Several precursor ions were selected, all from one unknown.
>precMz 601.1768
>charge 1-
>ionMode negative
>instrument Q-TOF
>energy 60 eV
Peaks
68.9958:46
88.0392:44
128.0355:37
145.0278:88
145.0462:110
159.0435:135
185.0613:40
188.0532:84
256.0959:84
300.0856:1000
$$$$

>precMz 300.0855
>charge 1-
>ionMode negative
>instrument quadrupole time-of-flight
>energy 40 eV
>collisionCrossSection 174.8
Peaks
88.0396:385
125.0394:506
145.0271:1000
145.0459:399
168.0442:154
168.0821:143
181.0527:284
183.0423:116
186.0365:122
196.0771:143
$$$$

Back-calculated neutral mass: 301.0920 from 601.1768 as [2M-H]-, 301.0928 from 300.0855 as [M-H]-.
1. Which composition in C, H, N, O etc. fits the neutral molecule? C14H14F3NO3
2. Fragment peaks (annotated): from the [M-H]- precursor, 181.0527 C12H7NO-, 145.0459 C10H6F-, 145.0271 C7H4F3-, 125.0394 C10H5-, 88.0396 C3H6NO2-
3. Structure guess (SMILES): CC(NC(=O)C1CC1c1ccccc1C(F)(F)F)C(=O)O
